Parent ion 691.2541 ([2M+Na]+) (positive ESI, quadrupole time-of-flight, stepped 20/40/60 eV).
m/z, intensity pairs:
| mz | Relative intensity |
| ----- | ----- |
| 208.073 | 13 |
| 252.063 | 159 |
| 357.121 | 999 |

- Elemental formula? C20H18N2O3
- Which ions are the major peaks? 357.121 C20H18N2NaO3+; 252.063 C13H11NNaO3+
- What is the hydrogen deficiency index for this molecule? 13
- Moieties: ester; benzene ring; pyridine
- Which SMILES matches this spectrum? CC(OC(=O)c1nc(-c2ccccc2)oc1C1CC1)c1ccccn1
